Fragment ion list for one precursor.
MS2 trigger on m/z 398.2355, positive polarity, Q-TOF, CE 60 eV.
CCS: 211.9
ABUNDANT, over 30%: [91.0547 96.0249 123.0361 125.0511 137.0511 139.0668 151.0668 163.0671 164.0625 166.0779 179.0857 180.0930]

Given [M+H]+, one obtains M = 398.2355 - 1.0073 = 397.2282 Da.
Considering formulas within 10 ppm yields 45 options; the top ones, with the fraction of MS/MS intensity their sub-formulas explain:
C22H28FN5O +1.1 ppm, 100%
C19H29F2N5O2 -1.8 ppm, 95%
C20H33FN3O2P -3.1 ppm, 95%
C21H33ClFN3O -3.5 ppm, 95%
C22H28FN5O explains the most fragment signal, so it is taken as the formula (+1.1 ppm, 11 rings plus double bonds).
Main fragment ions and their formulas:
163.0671 C9H8FN2+, loss of C13H21N3O
151.0668 C8H8FN2+, loss of C14H21N3O
139.0668 C7H8FN2+, loss of C15H21N3O
137.0511 C7H6FN2+, loss of C15H23N3O
123.0361 C6H4FN2+, loss of C16H25N3O
96.0249 C5H3FN+, loss of C17H26N4O
91.0547 C7H7+, loss of C15H22FN5O; benzyl/tropylium
Here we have 1-(5-fluoropyridin-2-yl)-4-{4-[(4-methylpiperazin-1-yl)methyl]benzoyl}piperazine, C22H28FN5O, whose SMILES is C(c1ccc(C(=O)N2CCN(c3ccc(F)cn3)CC2)cc1)N1CCN(C)CC1.
